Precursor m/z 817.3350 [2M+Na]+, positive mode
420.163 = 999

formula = C18H22F3N5O2
instrument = Bruker timsTOF Pro 2
collision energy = 20 eV
ccs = 286.5
